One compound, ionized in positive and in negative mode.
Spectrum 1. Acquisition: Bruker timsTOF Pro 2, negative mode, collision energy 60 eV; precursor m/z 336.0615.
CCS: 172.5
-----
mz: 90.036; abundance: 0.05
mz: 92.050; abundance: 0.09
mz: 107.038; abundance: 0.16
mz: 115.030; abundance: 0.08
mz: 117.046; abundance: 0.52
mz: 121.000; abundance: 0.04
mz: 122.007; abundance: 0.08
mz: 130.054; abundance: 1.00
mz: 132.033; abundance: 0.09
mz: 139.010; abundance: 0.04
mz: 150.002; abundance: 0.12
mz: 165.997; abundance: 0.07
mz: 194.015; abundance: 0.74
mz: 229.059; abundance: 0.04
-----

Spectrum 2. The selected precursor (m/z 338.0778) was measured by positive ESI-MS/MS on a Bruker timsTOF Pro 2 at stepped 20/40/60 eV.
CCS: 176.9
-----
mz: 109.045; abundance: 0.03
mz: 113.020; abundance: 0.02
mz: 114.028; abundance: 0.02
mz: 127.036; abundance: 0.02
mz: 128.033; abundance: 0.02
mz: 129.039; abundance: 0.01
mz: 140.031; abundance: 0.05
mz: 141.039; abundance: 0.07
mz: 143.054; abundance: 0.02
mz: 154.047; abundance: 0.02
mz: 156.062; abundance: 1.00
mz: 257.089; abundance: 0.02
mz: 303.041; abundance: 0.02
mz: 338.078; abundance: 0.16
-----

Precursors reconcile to 337.0688 from 336.0615 as [M-H]-; 337.0705 from 338.0778 as [M+H]+.
Formula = C15H13F2N3O2S
Fragments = from the [M-H]- precursor, 150.002 C7H4NOS-, 130.054 C8H6N2-, 122.007 C6H4NS-, 117.046 C7H5N2-, 115.030 C7H3N2-
Smiles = CN(CC1=Nc2ccccc2S(=O)(=O)N1)c1ccc(F)c(F)c1
